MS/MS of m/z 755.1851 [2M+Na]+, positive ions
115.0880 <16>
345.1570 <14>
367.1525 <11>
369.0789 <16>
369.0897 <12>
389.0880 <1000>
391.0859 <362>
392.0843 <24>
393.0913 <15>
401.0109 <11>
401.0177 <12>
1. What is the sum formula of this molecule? C17H19ClN2O5
2. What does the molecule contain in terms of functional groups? amide; imide; benzene ring; aryl chloride
3. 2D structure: CC(C)N1C(=O)CC(NC(=O)Cc2cc(Cl)c3c(c2)OCCO3)C1=O
4. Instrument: Bruker timsTOF Pro 2
5. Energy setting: 20/40/60 eV combined
6. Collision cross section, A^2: 264.4
